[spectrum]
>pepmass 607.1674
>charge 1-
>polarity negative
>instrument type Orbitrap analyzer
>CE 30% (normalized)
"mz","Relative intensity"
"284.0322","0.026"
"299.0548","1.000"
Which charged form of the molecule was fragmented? [M-H]-. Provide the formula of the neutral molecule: C28H32O15. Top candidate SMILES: COc1ccc(-c2cc(=O)c3c(O)cc(OC4OC(COC5OC(C)C(O)C(O)C5O)C(O)C(O)C4O)cc3o2)cc1O. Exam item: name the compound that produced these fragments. diosmin.
